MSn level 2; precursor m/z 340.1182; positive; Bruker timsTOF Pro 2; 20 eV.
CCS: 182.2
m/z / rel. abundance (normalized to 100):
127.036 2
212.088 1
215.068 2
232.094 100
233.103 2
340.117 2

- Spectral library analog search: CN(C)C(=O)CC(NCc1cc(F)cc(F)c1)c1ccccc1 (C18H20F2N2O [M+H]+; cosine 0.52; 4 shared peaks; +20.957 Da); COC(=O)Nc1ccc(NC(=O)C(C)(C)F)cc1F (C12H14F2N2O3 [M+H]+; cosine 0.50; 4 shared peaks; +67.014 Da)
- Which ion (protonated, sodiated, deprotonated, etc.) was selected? [M+H]+
- What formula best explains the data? C17H19F2NO2S
- Top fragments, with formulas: 232.094 C14H12F2N+
- Translate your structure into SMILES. c1c(CNc2cccc(CS(=O)(=O)C(C)C)c2)ccc(F)c1F
